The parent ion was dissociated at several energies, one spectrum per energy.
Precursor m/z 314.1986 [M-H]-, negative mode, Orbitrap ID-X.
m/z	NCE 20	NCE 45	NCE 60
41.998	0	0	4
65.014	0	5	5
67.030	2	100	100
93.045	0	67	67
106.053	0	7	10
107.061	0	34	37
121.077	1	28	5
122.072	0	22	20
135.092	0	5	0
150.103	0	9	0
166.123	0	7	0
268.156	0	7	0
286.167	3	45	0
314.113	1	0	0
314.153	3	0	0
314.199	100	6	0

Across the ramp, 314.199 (C17H24N5O-) is the base peak at the low end and 67.030 (C3H3N2-) at the high end.
Exercise: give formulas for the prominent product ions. 286.167 C15H20N5O-; 122.072 C6H8N3-; 121.077 C7H9N2-; 107.061 C6H7N2-; 106.053 C6H6N2-; 93.045 C5H5N2-; 67.030 C3H3N2-. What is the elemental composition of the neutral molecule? C17H25N5O. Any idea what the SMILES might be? OC1CC(Cn2cccn2)CC1NCc1cc(C2CCC2)[nH]n1.
